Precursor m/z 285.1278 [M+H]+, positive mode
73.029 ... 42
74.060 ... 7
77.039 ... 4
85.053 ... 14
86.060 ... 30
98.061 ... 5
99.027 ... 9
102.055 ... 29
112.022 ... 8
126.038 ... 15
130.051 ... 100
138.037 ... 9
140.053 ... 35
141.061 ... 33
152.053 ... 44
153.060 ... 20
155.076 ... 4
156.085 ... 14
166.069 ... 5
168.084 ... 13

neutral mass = 284.1195
formula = C13H20N2O3S
precursor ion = C13H21N2O3S+
groups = carboxylic acid; tertiary amine; morpholine; thiazole
name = 2-[2-(4-tert-butyl-1,3-thiazol-2-yl)morpholin-4-yl]acetic acid
smiles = CC(C)(C)c1csc(C2CN(CC(=O)O)CCO2)n1
instrument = Bruker timsTOF Pro 2
collision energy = 60 eV
ccs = 159.7
